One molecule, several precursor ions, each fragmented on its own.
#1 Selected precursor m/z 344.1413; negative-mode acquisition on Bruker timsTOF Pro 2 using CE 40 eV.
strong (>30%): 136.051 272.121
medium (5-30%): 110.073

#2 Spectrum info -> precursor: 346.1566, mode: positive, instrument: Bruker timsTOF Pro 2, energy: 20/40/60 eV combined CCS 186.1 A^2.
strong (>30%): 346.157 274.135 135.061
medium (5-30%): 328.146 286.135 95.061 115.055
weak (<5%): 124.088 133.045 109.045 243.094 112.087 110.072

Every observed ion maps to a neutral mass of 345.1486 from 344.1413 as [M-H]-, 345.1493 from 346.1566 as [M+H]+.
What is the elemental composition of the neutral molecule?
C18H20FN3O3
Fragmentation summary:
from the [M+H]+ precursor, 328.146 C18H19FN3O2+; 286.135 C16H17FN3O+; 274.135 C15H17FN3O+; 135.061 C9H8F+; 95.061 C5H7N2+
Propose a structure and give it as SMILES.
Cc1nn(CCC(=O)O)c(C)c1NC(=O)C1CCc2cc(F)ccc21
